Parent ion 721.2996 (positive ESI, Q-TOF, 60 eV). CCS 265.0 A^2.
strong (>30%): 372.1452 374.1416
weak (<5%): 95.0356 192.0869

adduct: [2M+Na]+
formula: C18H24ClN3O2
